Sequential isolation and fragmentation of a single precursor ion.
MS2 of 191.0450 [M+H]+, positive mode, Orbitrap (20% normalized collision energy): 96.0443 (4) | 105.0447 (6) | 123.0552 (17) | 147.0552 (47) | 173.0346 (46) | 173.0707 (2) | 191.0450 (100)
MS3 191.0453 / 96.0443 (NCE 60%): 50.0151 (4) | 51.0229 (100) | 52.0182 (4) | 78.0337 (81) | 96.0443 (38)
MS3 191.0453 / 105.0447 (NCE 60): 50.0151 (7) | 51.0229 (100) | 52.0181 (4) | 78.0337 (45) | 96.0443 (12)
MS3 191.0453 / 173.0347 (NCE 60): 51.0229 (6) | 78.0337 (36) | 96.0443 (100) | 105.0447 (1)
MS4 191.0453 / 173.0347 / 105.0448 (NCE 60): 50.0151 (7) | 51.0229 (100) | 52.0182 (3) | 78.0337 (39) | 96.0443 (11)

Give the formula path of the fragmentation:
C9H7N2O3+, minus H2O gives C9H5N2O2+
- Which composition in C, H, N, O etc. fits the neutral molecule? C9H6N2O3
- SMILES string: O=C(O)c1cnc2ccccn2c1=O
